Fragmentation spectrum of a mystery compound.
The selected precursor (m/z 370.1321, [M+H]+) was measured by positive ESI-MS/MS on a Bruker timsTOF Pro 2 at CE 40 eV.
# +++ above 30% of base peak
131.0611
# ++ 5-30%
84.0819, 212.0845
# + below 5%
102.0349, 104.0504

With [M+H]+ as the ion type, we get M = 370.1321 - 1.0073 = 369.1248.
10 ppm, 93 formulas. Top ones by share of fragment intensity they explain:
C15H17F2N5O4 -0.1 ppm, 100%
C20H20ClN3O2 +1.1 ppm, 100%
C15H21Cl2N7 +3.5 ppm, 100%
C16H13F2N9 -3.7 ppm, 100%
Coverage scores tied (C20H20ClN3O2, C15H21Cl2N7); formula set to C20H20ClN3O2 (+1.1 ppm, RDBE 12).
Formulas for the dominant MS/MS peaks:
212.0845 C11H15ClNO+, loss of C9H6N2O
131.0611 C8H7N2+, loss of C12H14ClNO2
104.0504 C7H6N+, loss of C13H15ClN2O2
84.0819 C5H10N+, loss of C15H11ClN2O2; tetrahydropyridinium (piperidine type)
Parts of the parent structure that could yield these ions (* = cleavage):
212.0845 *N1CCC(Oc2ccccc2Cl)CC1
131.0611 *CNc1cccc(C#N)c1
104.0504 *c1cccc(C#N)c1
84.0819 *C1CCN(*)CC1
Matched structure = 3-({2-[4-(2-chlorophenoxy)piperidin-1-yl]-2-oxoethyl}amino)benzonitrile, C20H20ClN3O2, c1ccc(C#N)cc1NCC(=O)N1CCC(Oc2ccccc2Cl)CC1
